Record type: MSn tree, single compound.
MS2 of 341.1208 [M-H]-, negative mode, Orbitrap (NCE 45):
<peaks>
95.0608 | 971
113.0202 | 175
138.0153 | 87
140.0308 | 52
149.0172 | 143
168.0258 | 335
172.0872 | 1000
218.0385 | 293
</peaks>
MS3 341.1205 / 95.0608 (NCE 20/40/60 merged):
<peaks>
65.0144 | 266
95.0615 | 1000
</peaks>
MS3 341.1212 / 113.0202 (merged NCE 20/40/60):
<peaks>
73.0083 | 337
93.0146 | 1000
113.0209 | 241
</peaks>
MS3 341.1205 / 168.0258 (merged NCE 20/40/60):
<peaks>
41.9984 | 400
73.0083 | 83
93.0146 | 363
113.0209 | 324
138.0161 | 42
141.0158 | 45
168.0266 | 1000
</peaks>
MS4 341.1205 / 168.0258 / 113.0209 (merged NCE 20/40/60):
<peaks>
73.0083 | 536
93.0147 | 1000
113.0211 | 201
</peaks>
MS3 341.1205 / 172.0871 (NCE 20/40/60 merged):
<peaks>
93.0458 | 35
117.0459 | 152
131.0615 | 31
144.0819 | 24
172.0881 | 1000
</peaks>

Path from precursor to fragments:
C18H15F2N4O-, minus C13H8F2N2O gives C5H7N2-
C18H15F2N4O-, minus C12H12N4O gives C6H3F2-
C18H15F2N4O-, minus C8H5F2NO gives C10H10N3-
{"formula": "C18H16F2N4O", "smiles": "Cc1cc(C)n(-c2ccc(C(=O)NCc3cc(F)cc(F)c3)cn2)n1", "name": "N-[(3,5-DIFLUOROPHENYL)METHYL]-6-(3,5-DIMETHYL-1H-PYRAZOL-1-YL)PYRIDINE-3-CARBOXAMIDE"}
